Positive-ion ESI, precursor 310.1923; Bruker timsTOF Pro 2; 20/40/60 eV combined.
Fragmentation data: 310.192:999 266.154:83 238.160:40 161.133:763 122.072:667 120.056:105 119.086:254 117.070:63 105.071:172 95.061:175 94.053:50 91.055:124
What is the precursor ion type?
[M+H]+
Elemental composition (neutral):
C19H23N3O
Annotated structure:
CC(C)Cc1cccc(C(C)C(=O)N2Cc3cncnc3C2)c1
